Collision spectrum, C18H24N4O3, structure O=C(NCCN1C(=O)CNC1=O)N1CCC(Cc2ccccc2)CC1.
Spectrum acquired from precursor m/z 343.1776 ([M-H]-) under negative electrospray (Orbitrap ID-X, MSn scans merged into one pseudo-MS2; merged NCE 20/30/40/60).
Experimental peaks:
strong (>30%): 41.998 99.020
medium (5-30%): 168.041 343.177
